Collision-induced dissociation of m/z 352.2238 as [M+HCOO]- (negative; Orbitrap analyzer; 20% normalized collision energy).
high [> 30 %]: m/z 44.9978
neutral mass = 307.2260
formula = C17H29N3O2
precursor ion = C18H30N3O4-
smiles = CC1CN(C(=O)NC2CCC3CCCCC3C2)CC1C(N)=O
